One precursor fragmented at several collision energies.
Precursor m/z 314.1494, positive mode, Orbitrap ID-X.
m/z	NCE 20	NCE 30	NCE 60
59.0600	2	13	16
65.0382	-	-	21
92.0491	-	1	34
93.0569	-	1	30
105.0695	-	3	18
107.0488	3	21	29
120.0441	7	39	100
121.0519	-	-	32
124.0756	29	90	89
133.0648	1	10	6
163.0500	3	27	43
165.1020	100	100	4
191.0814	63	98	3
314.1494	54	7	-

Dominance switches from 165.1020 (C9H13N2O+) to 120.0441 (C7H6NO+) across the collision energy range.
Question: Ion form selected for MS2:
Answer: [M+H]+
Question: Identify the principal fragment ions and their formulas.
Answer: 191.0814 C10H11N2O2+, 165.1020 C9H13N2O+, 163.0500 C8H7N2O2+, 124.0756 C7H10NO+, 121.0519 C7H7NO+, 120.0441 C7H6NO+, 107.0488 C7H7O+, 105.0695 C8H9+
Question: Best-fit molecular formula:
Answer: C17H19N3O3
Question: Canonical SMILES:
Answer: CCOc1ccccc1C=NNC(=O)Nc1ccc(OC)cc1
